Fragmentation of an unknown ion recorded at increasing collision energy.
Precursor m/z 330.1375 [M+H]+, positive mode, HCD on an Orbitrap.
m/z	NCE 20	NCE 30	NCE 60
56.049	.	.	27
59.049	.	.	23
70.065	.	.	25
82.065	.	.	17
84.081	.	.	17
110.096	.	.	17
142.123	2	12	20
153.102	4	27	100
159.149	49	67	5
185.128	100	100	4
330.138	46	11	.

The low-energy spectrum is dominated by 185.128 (C9H17N2O2+), the high-energy spectrum by 153.102 (C8H13N2O+).
{"formula": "C15H21ClFN3O2", "smiles": "COCCN1CCC(CNC(=O)Nc2ccc(F)c(Cl)c2)C1"}
